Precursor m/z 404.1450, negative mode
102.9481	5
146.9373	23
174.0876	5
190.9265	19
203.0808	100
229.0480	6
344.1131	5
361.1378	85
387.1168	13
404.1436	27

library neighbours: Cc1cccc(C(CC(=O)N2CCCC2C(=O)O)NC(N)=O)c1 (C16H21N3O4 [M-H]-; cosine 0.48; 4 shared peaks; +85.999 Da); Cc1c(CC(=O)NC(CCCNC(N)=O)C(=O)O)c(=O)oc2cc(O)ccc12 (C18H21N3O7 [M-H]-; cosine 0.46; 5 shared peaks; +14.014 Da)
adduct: [M-H]-
neutral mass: 405.1536
formula: C19H23N3O7
fragments: 387.1168 C19H19N2O7-, 361.1378 C18H21N2O6-, 344.1131 C18H18NO6-, 174.0876 C6H12N3O3-
instrument: Orbitrap ID-X
collision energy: NCE 20
